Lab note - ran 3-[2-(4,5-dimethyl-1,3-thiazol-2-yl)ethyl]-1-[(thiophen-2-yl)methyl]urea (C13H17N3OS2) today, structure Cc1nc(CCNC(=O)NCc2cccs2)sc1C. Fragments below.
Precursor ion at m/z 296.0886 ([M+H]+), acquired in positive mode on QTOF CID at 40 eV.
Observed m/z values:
mzs: [140.054, 183.059, 97.011, 128.053, 127.046, 87.027, 142.049, 157.080, 185.055]
intensities: [100, 45, 30, 23, 15, 14, 5, 4, 3]
Ion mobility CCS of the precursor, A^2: 166.5
